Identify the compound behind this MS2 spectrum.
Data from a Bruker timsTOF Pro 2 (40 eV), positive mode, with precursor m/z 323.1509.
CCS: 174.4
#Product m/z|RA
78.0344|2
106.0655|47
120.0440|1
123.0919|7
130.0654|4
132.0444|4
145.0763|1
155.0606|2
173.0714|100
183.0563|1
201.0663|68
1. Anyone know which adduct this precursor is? [M+H]+
2. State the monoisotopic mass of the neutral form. 322.1430
3. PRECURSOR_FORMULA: C18H19N4O2+
4. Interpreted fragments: 201.0663 C11H9N2O2+, 173.0714 C10H9N2O+, 132.0444 C8H6NO+, 123.0919 C7H11N2+, 106.0655 C7H8N+
5. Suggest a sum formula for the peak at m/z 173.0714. C10H9N2O+
6. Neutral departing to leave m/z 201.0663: C7H10N2
7. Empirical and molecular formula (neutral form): C18H18N4O2
8. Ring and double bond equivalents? 12
9. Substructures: amide; benzene ring; pyridine; pyrimidine
10. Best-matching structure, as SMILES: CC(NC(=O)CCc1nc2ccccc2c(=O)[nH]1)c1ccccn1
